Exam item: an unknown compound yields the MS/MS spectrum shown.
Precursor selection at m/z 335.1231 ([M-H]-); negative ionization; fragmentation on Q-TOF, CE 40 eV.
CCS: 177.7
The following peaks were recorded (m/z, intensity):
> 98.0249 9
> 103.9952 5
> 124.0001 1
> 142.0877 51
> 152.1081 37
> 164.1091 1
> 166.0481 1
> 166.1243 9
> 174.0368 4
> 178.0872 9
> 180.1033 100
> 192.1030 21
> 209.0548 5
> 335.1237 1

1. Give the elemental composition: C14H19F3N2O4
2. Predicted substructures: carboxylic acid, amide, lactam, trifluoromethyl
3. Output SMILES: O=C(NC1(C(=O)O)CCCCC1)C1CC(=O)N(CC(F)(F)F)C1
